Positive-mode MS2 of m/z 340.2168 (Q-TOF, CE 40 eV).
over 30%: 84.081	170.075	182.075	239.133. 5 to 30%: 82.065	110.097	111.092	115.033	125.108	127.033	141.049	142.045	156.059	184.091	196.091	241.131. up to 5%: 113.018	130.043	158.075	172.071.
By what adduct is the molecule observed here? [M+H]+. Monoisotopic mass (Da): 339.2093. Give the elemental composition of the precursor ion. C16H30N5OS+. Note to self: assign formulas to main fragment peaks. 239.133 C11H19N4S+; 170.075 C7H12N3S+; 84.081 C5H10N+. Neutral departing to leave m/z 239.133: C5H11NO. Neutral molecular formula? C16H29N5OS. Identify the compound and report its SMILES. CCc1nsc(N2CCCN(C(C)C(=O)NC(C)(C)C)CC2)n1.
